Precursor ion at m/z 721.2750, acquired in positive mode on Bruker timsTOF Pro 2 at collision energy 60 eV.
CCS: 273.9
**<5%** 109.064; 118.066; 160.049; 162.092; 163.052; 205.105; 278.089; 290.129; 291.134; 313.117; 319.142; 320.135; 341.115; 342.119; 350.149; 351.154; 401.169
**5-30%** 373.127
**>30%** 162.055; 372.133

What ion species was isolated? [2M+Na]+
What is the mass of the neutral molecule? 349.1426
Formula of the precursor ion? C40H38N6NaO6+
Annotate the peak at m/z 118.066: C8H8N+
Deduce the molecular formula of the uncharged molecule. C20H19N3O3
Functional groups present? amide; methoxy; benzene ring; pyridine
Annotation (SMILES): COc1cccc2c1CCCCN2C(=O)c1cc(-c2cccnc2)on1
What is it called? 6-methoxy-1-[5-(pyridin-3-yl)-1,2-oxazole-3-carbonyl]-2,3,4,5-tetrahydro-1H-1-benzazepine
